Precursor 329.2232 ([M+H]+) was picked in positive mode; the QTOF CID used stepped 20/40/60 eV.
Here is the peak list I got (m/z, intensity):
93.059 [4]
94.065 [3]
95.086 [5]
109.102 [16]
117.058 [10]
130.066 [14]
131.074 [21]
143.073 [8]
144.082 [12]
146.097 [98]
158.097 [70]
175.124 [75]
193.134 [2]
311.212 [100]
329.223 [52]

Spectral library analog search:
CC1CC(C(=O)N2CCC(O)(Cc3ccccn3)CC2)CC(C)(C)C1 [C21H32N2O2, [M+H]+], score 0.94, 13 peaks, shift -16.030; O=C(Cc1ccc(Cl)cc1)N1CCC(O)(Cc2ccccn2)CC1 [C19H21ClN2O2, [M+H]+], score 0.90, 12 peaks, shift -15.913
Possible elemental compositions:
C20H28N2O2 (+2.6 ppm), C10H29FN8OS (-3.0 ppm), C15H29ClN6 (+5.2 ppm), C17H32N2O2S (-7.7 ppm), C15H26F2N6 (-8.5 ppm); 19 CHNOPSFCl formulas within 10 ppm
Which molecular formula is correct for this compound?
C20H28N2O2
For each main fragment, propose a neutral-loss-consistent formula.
311.212 C20H27N2O+, 175.124 C11H15N2+, 146.097 C10H12N+
Compound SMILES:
O=C(CC1CC2CCC1C2)N1CCC(O)(Cc2ccccn2)CC1
